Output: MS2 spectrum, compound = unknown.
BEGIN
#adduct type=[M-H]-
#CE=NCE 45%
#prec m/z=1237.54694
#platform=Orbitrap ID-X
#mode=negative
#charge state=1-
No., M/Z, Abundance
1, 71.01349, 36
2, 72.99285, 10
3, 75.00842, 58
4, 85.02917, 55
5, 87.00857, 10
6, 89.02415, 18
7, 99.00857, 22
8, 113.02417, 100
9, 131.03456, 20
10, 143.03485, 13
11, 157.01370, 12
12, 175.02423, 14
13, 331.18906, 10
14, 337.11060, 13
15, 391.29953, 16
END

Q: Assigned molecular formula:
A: C57H90O29
Q: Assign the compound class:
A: Terpene glycosides
Q: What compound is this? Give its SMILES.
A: CC1(C)CCC2(C(=O)OC3OC(CO)C(O)C3OC3OC(C)C(OC4OCC(O)C(OC5OCC(O)(CO)C5O)C4O)C(O)C3O)C(O)CC3(C)C(=CCC4C5(C)CC(O)C(OC6OC(C(=O)O)C(O)C(O)C6O)C(C)(CO)C5C(O)CC43C)C2C1
